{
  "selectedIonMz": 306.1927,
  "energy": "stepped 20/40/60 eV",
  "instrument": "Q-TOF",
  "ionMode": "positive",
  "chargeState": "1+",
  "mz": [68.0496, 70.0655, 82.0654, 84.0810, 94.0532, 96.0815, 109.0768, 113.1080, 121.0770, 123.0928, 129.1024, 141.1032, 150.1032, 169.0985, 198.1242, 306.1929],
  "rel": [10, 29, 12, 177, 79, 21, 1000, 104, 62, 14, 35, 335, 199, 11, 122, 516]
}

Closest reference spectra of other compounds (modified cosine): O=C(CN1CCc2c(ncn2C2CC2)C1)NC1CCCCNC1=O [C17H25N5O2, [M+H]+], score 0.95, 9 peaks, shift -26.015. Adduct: [M+H]+. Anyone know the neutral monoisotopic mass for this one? 305.1852. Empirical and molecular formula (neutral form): C15H23N5O2. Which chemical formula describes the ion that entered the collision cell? C15H24N5O2+. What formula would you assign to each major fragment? 198.1242 C9H16N3O2+, 150.1032 C8H12N3+, 141.1032 C7H13N2O+, 109.0768 C6H9N2+, 84.0810 C5H10N+. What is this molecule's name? 2-{1-methyl-1H,4H,5H,6H,7H-imidazo[4,5-c]pyridin-5-yl}-N-(2-oxoazepan-3-yl)acetamide. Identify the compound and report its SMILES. n1cn(C)c2c1CN(CC(=O)NC1CCCCNC1=O)CC2.
